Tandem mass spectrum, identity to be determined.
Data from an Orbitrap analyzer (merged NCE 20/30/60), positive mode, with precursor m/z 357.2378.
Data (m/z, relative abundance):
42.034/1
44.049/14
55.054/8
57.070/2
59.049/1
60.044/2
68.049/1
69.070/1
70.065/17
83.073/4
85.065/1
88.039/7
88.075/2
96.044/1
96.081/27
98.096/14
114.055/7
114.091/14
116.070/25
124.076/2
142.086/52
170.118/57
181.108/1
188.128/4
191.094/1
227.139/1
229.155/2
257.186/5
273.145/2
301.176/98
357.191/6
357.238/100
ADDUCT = [M+H]+
NEUTRAL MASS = 356.2311
PRECURSOR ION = C18H33N2O5+
FRAGMENTS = 301.176 C14H25N2O5+, 170.118 C9H16NO2+, 142.086 C7H12NO2+, 116.070 C5H10NO2+, 96.081 C6H10N+
NEUTRAL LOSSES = C4H8 (butene) to 301.176
FORMULA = C18H32N2O5
RDBE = 4
GROUPS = ester; tertiary amine; carbamate; piperidine
SMILES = CCOC(=O)CN1CCC(OC2CC(NC(=O)OC(C)(C)C)C2)CC1
